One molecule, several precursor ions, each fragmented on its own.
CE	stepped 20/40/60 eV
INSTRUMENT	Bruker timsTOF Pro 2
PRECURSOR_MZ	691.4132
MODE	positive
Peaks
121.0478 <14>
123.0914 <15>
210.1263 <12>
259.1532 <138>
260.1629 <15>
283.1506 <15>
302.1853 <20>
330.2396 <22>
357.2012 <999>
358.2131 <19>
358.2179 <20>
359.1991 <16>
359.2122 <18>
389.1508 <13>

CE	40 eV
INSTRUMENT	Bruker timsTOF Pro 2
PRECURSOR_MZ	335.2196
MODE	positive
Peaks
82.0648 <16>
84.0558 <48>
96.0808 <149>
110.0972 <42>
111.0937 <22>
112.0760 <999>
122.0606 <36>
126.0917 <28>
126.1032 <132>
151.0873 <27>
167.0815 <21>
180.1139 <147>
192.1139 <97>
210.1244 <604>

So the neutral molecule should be 334.2120 from 691.4132 as [2M+Na]+, 334.2123 from 335.2196 as [M+H]+.
Molecular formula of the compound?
C16H26N6O2
Write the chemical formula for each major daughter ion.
from the [M+H]+ precursor, 210.1244 C10H16N3O2+; 180.1139 C9H14N3O+; 126.1032 C6H12N3+; 112.0760 C6H10NO+; 96.0808 C6H10N+
Suggested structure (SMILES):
CCCn1c(C)nnc1CN1CCCC(O)(Cc2nc(C)no2)C1
Proposed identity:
3-[(3-methyl-1,2,4-oxadiazol-5-yl)methyl]-1-[(5-methyl-4-propyl-4H-1,2,4-triazol-3-yl)methyl]piperidin-3-ol
